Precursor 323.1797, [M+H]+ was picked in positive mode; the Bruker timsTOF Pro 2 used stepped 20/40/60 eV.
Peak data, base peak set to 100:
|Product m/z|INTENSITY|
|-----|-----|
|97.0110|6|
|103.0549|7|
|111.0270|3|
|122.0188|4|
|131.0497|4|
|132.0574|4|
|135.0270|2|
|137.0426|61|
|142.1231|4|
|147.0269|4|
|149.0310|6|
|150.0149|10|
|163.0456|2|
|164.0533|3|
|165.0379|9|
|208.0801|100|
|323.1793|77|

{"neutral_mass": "322.1715", "precursor_ion": "C17H27N2O2S+", "fragments": "208.0801 C11H14NOS+; 150.0149 C8H6OS+; 137.0426 C8H9S+", "formula": "C17H26N2O2S", "rdbe": "6", "groups": "amide, tertiary amine, morpholine, thiophene", "smiles": "Cc1ccc(C2CC2C(=O)NCCN2CC(C)OC(C)C2)s1"}
